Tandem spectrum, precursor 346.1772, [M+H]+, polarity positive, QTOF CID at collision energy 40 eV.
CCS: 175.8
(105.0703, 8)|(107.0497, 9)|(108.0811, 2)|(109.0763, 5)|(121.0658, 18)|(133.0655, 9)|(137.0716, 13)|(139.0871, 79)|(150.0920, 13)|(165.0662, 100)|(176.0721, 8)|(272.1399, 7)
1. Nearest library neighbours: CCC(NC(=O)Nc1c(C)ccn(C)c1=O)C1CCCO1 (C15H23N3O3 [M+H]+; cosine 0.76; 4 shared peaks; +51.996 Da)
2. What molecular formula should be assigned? C18H23N3O4
3. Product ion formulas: 165.0662 C8H9N2O2+; 150.0920 C9H12NO+; 139.0871 C7H11N2O+; 137.0716 C7H9N2O+; 133.0655 C9H9O+; 121.0658 C8H9O+; 107.0497 C7H7O+; 105.0703 C8H9+
4. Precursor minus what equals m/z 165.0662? C10H15NO2
5. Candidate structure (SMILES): COCc1ccc(C2CCCN2C(=O)Nc2c(C)ccn(C)c2=O)o1
